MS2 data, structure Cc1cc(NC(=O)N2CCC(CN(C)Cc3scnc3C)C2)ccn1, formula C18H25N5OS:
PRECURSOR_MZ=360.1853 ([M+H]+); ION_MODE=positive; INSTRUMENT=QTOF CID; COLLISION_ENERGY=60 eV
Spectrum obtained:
abundant at m/z 112.022, 135.056.
less abundant at m/z 85.011.
low abundance at m/z 119.024, 134.048.
